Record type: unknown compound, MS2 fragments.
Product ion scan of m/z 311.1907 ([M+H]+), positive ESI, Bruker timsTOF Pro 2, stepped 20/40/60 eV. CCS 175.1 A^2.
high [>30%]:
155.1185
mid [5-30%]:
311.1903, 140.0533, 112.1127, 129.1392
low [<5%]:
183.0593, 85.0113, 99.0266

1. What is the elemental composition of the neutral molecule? C15H26N4OS
2. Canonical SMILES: CC(C)c1csc(CNC(=O)NC2CCC(N(C)C)C2)n1
